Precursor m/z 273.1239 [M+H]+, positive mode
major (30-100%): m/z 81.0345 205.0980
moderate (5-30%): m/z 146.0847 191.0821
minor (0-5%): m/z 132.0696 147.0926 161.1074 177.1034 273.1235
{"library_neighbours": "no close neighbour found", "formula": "C15H16N2O3", "smiles": "Cc1ccc(NCc2ccco2)cc1N1CCOC1=O", "instrument": "Bruker timsTOF Pro 2", "collision_energy": "20 eV", "ccs": "157.1"}
